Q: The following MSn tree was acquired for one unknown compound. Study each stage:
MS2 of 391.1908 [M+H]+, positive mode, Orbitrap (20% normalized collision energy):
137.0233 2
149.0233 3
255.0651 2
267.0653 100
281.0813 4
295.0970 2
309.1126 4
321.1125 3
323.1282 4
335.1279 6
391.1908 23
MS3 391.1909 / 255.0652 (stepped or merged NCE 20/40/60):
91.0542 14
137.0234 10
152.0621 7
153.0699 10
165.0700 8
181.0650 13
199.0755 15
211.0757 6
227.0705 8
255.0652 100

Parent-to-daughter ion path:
C25H27O4+, minus C10H16 gives C15H11O4+
formula	C25H26O4
smiles	CC(C)=CCCC(C)=CCc1cc(-c2coc3cc(O)ccc3c2=O)ccc1O
name	Corylifol A
main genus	Cullen
